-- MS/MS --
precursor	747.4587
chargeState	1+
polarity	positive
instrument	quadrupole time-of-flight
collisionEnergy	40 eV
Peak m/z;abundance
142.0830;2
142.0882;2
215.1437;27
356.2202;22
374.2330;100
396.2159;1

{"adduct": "[2M+H]+", "neutral_mass": "373.2253", "formula": "C22H31NO4", "smiles": "CC1(C)CCC(C)(C)c2cc(C(=O)NCC3(C(=O)O)CCOCC3)ccc21", "name": "4-{[(5,5,8,8-tetramethyl-5,6,7,8-tetrahydronaphthalen-2-yl)formamido]methyl}oxane-4-carboxylic acid"}
